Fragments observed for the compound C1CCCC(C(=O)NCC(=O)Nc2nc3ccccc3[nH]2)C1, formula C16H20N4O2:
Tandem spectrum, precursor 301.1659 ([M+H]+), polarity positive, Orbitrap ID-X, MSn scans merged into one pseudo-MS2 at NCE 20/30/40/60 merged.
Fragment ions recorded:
[55.0539 ... 7.2, 65.0384 ... 29.6, 80.0493 ... 5.0, 83.0851 ... 13.4, 92.0493 ... 22.6, 93.0572 ... 5.8, 107.0602 ... 3.2, 134.0710 ... 100.0, 146.0709 ... 6.0, 191.0926 ... 3.8, 283.1557 ... 2.5, 301.1662 ... 16.8]
